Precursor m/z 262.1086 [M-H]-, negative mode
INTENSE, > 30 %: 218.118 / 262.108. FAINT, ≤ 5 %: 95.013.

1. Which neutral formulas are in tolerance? C14H17NO4 (+0.5 ppm), C7H14F5N5 (-4.0 ppm), C15H13N5 (-4.6 ppm); 15 CHNOPSFCl formulas within 10 ppm
2. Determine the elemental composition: C14H17NO4
3. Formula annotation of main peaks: 218.118 C13H16NO2-
4. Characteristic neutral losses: CO2 (carbon dioxide) to 218.118
5. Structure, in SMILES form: O=C(O)C1CC2CCCCC2N1C(=O)c1ccco1
6. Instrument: Bruker timsTOF Pro 2
7. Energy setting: 20 eV
8. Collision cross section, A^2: 173.2
